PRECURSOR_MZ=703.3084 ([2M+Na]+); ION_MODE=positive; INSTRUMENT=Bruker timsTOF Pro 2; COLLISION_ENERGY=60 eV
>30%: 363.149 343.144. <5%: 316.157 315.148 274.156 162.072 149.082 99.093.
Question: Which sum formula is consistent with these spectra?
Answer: C17H22F2N2O3
Question: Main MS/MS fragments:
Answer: 315.148 C16H21FN2NaO2+
Question: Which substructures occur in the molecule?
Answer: alcohol, urea, benzene ring, piperidine, pyrrolidine
Question: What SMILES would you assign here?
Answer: O=C(NCCc1ccccc1OC(F)F)N1C2CCC1CC(O)C2
